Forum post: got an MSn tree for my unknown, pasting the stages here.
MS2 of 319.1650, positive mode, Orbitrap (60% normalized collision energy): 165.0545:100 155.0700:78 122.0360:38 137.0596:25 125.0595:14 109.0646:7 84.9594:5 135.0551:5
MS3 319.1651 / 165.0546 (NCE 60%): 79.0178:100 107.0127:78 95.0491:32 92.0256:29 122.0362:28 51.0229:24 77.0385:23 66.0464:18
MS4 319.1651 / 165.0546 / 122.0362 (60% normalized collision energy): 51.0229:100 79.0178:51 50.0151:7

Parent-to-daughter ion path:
C17H23N2O4+, minus C8H14N2O gives C9H9O3+, minus C2H3O gives C7H6O2+
Note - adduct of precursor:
[M+H]+
Best-fit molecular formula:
C17H22N2O4
Which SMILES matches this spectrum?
COc1cc(OC)cc(C(=O)NCC(c2ccco2)N(C)C)c1
